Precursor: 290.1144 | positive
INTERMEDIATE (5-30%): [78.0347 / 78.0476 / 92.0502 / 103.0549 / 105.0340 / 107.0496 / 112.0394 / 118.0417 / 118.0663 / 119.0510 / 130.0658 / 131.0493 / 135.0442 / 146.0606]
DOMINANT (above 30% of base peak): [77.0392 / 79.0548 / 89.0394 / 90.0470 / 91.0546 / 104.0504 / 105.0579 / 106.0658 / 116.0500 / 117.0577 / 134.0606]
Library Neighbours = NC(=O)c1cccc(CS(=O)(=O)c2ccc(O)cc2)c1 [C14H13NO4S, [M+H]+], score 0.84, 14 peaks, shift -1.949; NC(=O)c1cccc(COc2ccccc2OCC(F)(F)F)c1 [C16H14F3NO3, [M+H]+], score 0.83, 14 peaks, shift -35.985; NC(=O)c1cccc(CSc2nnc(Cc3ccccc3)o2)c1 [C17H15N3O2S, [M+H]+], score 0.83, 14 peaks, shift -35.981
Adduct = [M+H]+
Formula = C14H15N3O4
Diagnostic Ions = 91.0546 = benzyl/tropylium, 77.0392 = phenyl
Smiles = Cc1cc(OCC(=O)NCc2cccc(C(N)=O)c2)no1
Name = 3-({2-[(5-methyl-1,2-oxazol-3-yl)oxy]acetamido}methyl)benzamide
Instrument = Bruker timsTOF Pro 2
Collision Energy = 60 eV
Ccs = 157.7
